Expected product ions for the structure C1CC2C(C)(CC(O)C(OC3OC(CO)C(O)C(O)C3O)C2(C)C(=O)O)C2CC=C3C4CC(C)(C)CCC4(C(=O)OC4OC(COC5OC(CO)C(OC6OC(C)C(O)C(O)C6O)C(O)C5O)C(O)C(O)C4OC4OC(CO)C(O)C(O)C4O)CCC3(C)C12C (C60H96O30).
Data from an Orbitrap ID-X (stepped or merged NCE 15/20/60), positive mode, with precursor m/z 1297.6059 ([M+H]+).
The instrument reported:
[85.028, 44] C4H5O2+
[97.028, 15] C5H5O2+
[129.054, 44] C6H9O3+
[145.049, 26] C6H9O4+
[147.065, 29] C6H11O4+
[163.060, 20] C6H11O5+
[255.086, 16]
[273.097, 45] C12H17O7+
[309.118, 100] C12H21O9+
[325.113, 54] C12H21O10+
[457.331, 25]
